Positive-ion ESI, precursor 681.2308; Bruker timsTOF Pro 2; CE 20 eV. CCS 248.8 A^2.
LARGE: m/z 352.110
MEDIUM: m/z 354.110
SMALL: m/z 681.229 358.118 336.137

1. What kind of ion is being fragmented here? [2M+Na]+
2. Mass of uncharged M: 329.1198
3. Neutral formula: C17H19N3O2S
4. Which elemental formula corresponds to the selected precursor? C34H38N6NaO4S2+
